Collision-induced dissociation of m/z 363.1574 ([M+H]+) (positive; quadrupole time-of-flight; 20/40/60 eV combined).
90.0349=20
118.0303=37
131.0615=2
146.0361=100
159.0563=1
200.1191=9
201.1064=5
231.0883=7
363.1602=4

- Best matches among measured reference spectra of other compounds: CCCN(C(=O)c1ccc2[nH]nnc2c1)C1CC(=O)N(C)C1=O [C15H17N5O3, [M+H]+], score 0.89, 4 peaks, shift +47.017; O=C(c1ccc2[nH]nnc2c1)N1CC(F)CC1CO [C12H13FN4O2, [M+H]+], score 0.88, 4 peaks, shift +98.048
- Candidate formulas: C13H24Cl2N8 (+0.1 ppm), C17H27ClO6 (+1.4 ppm), C19H18N6O2 (+2.8 ppm), C16H22N6O2S (-6.5 ppm); 88 CHNOPSFCl formulas within 10 ppm
- Formula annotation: C19H18N6O2
- Which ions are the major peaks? 231.0883 C11H11N4O2+; 200.1191 C12H14N3+; 146.0361 C7H4N3O+; 118.0303 C7H4NO+; 90.0349 C6H4N+
- Canonical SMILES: N#CCc1ccc(NC(=O)CCCNC(=O)c2ccc3[nH]nnc3c2)cc1
- Chemical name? 4-[(1H-1,2,3-benzotriazol-5-yl)formamido]-N-[4-(cyanomethyl)phenyl]butanamide
